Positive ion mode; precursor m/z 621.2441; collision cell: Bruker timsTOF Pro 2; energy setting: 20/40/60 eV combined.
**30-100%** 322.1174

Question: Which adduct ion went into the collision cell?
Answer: [2M+Na]+
Question: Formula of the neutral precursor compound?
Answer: C16H17N3O3
